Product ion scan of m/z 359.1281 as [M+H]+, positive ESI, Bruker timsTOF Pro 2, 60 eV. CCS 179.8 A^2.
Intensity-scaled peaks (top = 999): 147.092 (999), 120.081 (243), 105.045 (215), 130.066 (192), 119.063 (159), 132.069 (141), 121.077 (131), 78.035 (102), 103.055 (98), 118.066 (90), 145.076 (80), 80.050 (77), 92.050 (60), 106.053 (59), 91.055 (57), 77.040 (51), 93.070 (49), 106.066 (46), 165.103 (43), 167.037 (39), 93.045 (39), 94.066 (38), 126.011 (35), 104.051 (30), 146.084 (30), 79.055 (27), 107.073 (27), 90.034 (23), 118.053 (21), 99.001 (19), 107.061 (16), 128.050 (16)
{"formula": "C18H19ClN4O2", "smiles": "CC(=O)Nc1ccc(NC(=O)c2cc(N3CCCC3)ccn2)cc1Cl", "name": "N-(3-chloro-4-acetamidophenyl)-4-(pyrrolidin-1-yl)pyridine-2-carboxamide"}
